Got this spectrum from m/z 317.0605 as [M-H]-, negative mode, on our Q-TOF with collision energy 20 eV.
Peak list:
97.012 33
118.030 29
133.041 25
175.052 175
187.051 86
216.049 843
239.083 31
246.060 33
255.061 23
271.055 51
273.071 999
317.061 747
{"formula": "C15H14N2O4S", "smiles": "C(=O)(Nc1ccc(C(=O)NCC(=O)O)cc1)c1cc(C)cs1"}
